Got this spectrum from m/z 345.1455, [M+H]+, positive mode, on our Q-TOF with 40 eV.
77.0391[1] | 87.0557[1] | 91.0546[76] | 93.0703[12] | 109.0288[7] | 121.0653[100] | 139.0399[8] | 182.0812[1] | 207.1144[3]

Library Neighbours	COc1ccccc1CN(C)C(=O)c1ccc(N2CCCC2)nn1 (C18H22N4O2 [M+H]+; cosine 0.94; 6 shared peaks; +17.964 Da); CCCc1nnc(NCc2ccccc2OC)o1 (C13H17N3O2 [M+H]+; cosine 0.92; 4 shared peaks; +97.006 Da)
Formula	C18H20N2O5
Precursor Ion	C18H21N2O5+
Fragments	139.0399 C7H7O3+, 121.0653 C8H9O+, 109.0288 C6H5O2+, 93.0703 C7H9+, 91.0546 C7H7+
Diagnostic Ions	91.0546 = benzyl/tropylium
Rdbe	10
Smiles	N(CCOc1ccc2c(c1)OCO2)C(=O)NCc1ccccc1OC
Name	3-[2-(1,3-dioxaindan-5-yloxy)ethyl]-1-[(2-methoxyphenyl)methyl]urea
